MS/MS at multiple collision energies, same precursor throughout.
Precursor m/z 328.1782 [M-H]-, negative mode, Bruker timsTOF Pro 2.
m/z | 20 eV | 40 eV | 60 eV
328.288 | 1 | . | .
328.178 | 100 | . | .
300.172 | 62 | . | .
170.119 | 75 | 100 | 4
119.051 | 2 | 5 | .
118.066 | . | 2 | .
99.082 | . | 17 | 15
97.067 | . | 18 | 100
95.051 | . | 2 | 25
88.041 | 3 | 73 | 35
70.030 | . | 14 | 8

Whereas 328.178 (C17H22N5O2-) is the most intense fragment under gentle conditions, 97.067 (C6H9O-) prevails under harsh ones.
FORMULA	C17H23N5O2
SMILES	CC(OC1CCCCC1)C(=O)NCc1ccc(-c2nnn[nH]2)cc1
